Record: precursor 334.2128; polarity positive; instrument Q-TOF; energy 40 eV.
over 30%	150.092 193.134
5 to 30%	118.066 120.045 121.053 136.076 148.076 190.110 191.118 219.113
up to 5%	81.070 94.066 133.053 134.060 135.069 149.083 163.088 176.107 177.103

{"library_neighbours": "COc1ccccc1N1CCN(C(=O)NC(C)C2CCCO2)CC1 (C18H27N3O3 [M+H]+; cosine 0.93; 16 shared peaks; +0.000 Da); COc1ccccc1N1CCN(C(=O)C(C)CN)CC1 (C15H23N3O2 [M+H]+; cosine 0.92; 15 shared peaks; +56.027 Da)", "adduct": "[M+H]+", "neutral_mass": "333.2052", "formula": "C18H27N3O3", "fragments": "219.113 C12H15N2O2+, 193.134 C11H17N2O+, 191.118 C11H15N2O+, 150.092 C9H12NO+, 148.076 C9H10NO+, 121.053 C7H7NO+, 120.045 C7H6NO+, 118.066 C8H8N+", "rdbe": "7", "smiles": "COc1ccccc1N1CCN(C(=O)NC2CCOC2(C)C)CC1"}
